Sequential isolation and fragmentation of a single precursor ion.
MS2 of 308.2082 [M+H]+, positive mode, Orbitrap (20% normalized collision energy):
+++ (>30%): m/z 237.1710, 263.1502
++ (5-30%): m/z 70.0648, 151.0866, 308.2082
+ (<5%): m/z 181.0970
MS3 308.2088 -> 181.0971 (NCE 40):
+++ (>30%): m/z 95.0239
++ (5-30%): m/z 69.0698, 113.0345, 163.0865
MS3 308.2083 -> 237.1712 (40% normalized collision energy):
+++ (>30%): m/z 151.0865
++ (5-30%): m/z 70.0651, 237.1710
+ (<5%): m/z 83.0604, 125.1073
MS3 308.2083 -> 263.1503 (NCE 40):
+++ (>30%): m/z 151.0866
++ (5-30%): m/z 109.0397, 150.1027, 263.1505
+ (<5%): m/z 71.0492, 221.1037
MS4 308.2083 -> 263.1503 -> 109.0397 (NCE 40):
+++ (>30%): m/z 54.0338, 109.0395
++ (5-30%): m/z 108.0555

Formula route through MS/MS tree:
C15H26N5O2+ -(C3H5NO)-> C12H21N4O+
C15H26N5O2+ -(C2H7N)-> C13H19N4O2+ -(C8H14N2O)-> C5H5N2O+
Q: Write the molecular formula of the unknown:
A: C15H25N5O2
Q: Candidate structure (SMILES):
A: CCNC(=O)N1CCC(NC(=O)c2cc(C(C)C)nn2C)C1
